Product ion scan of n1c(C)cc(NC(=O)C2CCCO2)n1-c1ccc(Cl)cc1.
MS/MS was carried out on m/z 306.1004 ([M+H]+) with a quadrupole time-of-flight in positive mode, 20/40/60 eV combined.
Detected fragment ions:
mz[71.0492] = 80 <C4H7O+>, mz[131.0628] = 71, mz[132.0689] = 373, mz[140.0268] = 75, mz[167.0378] = 108, mz[208.0642] = 607 <C10H11ClN3+>, mz[306.1011] = 999 <C15H17ClN3O2+>
CCS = 170.1
